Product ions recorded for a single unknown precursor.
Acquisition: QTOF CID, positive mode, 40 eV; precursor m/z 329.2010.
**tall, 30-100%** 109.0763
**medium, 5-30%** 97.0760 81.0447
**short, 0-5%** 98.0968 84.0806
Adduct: [M+H]+
Neutral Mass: 328.1933
Precursor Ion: C15H29N4O2S+
Formula: C15H28N4O2S
Groups: secondary amine; sulfonamide; piperidine; imidazole
Smiles: CCn1ccnc1CNC1CCN(S(=O)(=O)C(C)C)CC1C
Name: N-[(1-ethyl-1H-imidazol-2-yl)methyl]-3-methyl-1-(propane-2-sulfonyl)piperidin-4-amine
